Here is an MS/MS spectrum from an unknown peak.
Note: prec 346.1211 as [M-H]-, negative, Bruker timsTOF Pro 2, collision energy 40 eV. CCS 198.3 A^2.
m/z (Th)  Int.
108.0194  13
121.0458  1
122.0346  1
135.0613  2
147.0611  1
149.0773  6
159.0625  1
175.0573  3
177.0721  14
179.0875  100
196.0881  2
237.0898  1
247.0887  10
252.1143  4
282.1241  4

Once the [M-H]- adduct is accounted for, M = 346.1211 + 1.0073 = 347.1284 Da.
74 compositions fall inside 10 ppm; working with C17H18FN3O4 (+0.7 ppm; RDBE 10).
Formulas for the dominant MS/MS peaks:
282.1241 C16H16N3O2-, loss of CHFO2
252.1143 C15H14N3O-, loss of C2H3FO3
179.0875 C11H12FO-, loss of C6H5N3O3
177.0721 C11H10FO-, loss of C6H7N3O3
149.0773 C10H10F-, loss of C7H7N3O4
108.0194 C4H2N3O-, loss of C13H15FO3
Bond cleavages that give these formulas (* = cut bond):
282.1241 *Cn1ccc(NC(=O)C2(c3cccc(*)c3)CCOCC2)n1
179.0875 *C1(c2cccc(F)c2)CCOCC1
177.0721 *C1(c2cccc(F)c2)CCOCC1
108.0194 *C(=O)Nc1ccn(*)n1
Pretty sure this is O=C(O)Cn1ccc(NC(=O)C2(c3cccc(F)c3)CCOCC2)n1 - formula checks out as C17H18FN3O4.
